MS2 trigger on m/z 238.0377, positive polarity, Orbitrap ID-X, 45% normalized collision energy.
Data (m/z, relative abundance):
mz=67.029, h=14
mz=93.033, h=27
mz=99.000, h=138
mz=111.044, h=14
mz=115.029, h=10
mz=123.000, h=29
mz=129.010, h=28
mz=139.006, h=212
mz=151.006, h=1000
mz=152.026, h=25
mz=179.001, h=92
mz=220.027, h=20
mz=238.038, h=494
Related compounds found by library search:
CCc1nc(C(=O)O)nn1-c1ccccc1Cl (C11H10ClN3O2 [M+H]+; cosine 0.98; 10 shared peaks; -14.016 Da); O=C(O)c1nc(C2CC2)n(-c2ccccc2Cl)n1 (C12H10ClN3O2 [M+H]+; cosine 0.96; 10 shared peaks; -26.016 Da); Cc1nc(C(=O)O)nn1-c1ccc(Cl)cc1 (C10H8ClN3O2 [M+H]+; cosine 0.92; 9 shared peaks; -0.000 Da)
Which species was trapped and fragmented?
[M+H]+
Possible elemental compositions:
C10H8ClN3O2 (-0.3 ppm), C9H8N3O3P (+0.4 ppm), C7H11NO6S (-1.2 ppm), C8H4FN5O3 (+2.6 ppm), C6H9FN3O4P (-4.4 ppm); 10 CHNOPSFCl formulas within 5 ppm
Proposed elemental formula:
C10H8ClN3O2
Structure, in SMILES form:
Cc1nc(C(=O)O)nn1-c1ccccc1Cl
Assigned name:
1-(2-chlorophenyl)-5-methyl-1H-1,2,4-triazole-3-carboxylic acid
